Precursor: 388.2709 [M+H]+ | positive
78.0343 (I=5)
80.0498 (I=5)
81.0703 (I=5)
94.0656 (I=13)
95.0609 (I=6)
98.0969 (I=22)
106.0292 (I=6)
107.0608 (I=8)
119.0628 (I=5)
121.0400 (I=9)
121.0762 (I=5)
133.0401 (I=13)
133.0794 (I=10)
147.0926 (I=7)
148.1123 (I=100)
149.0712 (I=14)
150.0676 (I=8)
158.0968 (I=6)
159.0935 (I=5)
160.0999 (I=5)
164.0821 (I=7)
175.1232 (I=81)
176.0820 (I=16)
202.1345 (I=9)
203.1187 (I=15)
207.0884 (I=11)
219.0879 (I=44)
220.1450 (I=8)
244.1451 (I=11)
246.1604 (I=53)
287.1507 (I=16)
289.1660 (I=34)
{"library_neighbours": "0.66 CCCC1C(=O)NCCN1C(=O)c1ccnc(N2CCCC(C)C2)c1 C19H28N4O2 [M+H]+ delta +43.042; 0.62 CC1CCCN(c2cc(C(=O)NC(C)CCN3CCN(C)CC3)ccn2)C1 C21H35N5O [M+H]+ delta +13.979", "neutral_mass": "387.2634", "formula": "C21H33N5O2", "precursor_ion": "C21H34N5O2+", "fragments": "246.1604 C14H20N3O+, 219.0879 C10H11N4O2+, 175.1232 C11H15N2+", "smiles": "CC1CCCN(c2cc(C(=O)NCCNC(=O)NC3CCCCC3)ccn2)C1", "instrument": "Bruker timsTOF Pro 2", "collision_energy": "60 eV", "ccs": "204.0"}
